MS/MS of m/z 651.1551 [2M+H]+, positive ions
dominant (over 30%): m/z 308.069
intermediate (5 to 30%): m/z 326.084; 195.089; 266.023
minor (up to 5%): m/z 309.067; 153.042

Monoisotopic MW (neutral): 325.0732. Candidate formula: C13H15N3O5S. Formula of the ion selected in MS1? C26H31N6O10S2+. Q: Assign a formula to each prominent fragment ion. 266.023 C10H8N3O4S+. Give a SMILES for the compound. CCCOc1ccc(C(=O)O)cc1NS(=O)(=O)c1ncc[nH]1. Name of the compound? 3-(1H-imidazole-2-sulfonamido)-4-propoxybenzoic acid. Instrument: Bruker timsTOF Pro 2. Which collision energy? 40 eV. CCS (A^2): 286.4.
